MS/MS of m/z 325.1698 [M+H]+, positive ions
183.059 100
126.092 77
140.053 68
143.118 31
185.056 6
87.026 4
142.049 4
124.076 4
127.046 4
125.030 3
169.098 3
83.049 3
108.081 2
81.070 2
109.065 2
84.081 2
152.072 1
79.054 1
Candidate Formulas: C15H21F5N2 (+0.1 ppm), C15H24N4O2S (+1.6 ppm), C12H22F2N4O4 (+5.0 ppm); 33 CHNOPSFCl formulas within 10 ppm
Formula: C15H24N4O2S
Precursor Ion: C15H25N4O2S+
Groups: amide, urea, piperidine, thiazole
Smiles: CCc1cnc(CCNC(=O)N2CCCC(CC(N)=O)C2)s1
Instrument: Bruker timsTOF Pro 2
Collision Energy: 40 eV
Ccs: 177.5
